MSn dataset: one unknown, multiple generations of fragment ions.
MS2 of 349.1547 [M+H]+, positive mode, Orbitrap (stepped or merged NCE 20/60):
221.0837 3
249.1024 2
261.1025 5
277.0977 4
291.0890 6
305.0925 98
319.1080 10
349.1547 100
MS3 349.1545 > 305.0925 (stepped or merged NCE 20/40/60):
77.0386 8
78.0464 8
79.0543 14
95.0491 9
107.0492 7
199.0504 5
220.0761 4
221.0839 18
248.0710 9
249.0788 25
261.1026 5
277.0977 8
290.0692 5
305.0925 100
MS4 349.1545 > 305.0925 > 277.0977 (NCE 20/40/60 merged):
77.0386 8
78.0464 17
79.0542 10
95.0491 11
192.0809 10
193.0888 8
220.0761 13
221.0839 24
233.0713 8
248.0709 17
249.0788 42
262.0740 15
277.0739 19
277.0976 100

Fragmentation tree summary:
C21H21N2O3+ -(C3H8)-> C18H13N2O3+ -(CO)-> C17H13N2O2+
{"formula": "C21H20N2O3", "smiles": "CCN(CC)c1ccc2cc(-c3nc4cc(C)ccc4o3)c(=O)oc2c1"}
